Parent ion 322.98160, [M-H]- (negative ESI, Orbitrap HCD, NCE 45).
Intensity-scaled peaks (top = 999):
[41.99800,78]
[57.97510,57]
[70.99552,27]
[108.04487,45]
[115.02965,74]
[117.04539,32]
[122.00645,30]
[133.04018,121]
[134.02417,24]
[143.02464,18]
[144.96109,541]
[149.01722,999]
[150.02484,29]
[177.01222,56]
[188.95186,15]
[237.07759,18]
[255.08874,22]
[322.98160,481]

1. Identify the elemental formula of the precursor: C14H9Cl2N2OS-
2. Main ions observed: 177.01222 C8H5N2OS-, 149.01722 C7H5N2S-, 144.96109 C6H3Cl2-, 122.00645 C6H4NS-, 41.99800 CNO-
3. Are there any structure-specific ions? 41.99800 = cyanate
4. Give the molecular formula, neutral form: C14H10Cl2N2OS
5. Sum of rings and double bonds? 10
6. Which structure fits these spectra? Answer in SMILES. O=C(Nc1sc(C)c(C)c1C#N)c1ccc(Cl)cc1Cl
